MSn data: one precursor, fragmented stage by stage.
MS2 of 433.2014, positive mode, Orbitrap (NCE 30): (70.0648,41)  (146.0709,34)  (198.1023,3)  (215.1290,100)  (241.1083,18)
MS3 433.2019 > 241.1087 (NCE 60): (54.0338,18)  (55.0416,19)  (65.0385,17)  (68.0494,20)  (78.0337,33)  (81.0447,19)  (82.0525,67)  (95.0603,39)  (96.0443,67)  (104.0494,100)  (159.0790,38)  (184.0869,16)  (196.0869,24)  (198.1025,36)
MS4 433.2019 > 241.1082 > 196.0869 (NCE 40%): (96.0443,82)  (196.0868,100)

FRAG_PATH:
C20H29N6O3S+ -(C7H16N2O2S)-> C13H13N4O+ -(CH3NO)-> C12H10N3+
ADDUCT	[M+H]+
FORMULA	C20H28N6O3S
SMILES	CCS(=O)(=O)N1CCC(NC(=O)N2CCCC2c2nc(-c3ccccc3)n[nH]2)CC1
